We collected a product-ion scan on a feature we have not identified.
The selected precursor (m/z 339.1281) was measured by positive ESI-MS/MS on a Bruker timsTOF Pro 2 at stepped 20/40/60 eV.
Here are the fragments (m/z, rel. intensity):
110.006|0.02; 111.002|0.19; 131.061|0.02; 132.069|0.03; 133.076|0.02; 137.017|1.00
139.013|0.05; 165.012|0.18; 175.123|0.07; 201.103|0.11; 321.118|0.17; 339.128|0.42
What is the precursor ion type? [M+H]+
exact_mass_neutral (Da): 338.1201
Determine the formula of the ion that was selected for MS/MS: C18H19N4OS+
Write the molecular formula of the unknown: C18H18N4OS
Top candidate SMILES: c1cc2cc(NC(=O)Cc3cn4ccsc4n3)ccc2n1CCC
